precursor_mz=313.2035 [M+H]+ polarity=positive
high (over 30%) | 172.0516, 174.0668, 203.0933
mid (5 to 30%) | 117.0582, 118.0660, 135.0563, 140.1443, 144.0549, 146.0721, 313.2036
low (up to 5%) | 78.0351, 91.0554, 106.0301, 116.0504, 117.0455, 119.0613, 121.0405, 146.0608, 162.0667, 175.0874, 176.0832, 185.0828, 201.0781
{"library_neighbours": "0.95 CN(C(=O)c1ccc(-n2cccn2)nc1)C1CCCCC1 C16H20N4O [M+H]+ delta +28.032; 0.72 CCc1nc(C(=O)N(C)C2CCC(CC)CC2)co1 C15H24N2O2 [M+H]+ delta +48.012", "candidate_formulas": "C16H29N2O2P (-1.4 ppm), C10H26ClFN8 (+3.0 ppm), C18H24N4O (+3.9 ppm); 18 CHNOPSFCl formulas within 10 ppm", "formula": "C18H24N4O", "fragments": "203.0933 C10H11N4O+, 174.0668 C9H8N3O+, 172.0516 C9H6N3O+, 146.0721 C8H8N3+, 144.0549 C8H6N3+, 140.1443 C9H18N+, 135.0563 C7H7N2O+", "rdbe": "9", "groups": "amide, pyridine, pyrazole, long alkyl chain", "smiles": "CN(C(=O)c1ccc(-n2cccn2)nc1)C1CCCCCCC1", "instrument": "Bruker timsTOF Pro 2", "collision_energy": "40 eV"}
